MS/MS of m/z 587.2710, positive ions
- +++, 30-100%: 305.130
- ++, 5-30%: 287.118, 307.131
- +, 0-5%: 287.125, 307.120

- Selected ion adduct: [2M+Na]+
- Provide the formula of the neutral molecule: C14H22N2O2S
- What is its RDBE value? 5
- Which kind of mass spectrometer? Bruker timsTOF Pro 2
- Energy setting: 60 eV
- CCS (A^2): 231.8
